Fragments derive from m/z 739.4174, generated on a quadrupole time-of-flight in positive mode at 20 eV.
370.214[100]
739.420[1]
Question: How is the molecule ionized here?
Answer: [2M+H]+
Question: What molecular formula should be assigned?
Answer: C21H27N3O3
Question: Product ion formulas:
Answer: 370.214 C21H28N3O3+
